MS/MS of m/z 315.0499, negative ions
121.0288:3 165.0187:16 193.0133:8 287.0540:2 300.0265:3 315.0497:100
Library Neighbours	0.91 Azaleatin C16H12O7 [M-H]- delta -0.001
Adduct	[M-H]-
Candidate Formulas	C15H7F3N4O (-0.1 ppm), C10H21O5PS2 (+1.2 ppm), C16H12O7 (-3.6 ppm); 43 CHNOPSFCl formulas within 5 ppm
Formula	C16H12O7
Fragments	193.0133 C9H5O5-; 165.0187 C8H5O4-
Smiles	COc1cc(O)c2c(=O)c(O)c(-c3ccc(O)c(O)c3)oc2c1
Name	Rhamnetin
Reported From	Vellozia streptophylla, Chromolaena odorata, Vitis vinifera and others
Instrument	Orbitrap ID-X
Collision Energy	NCE 20
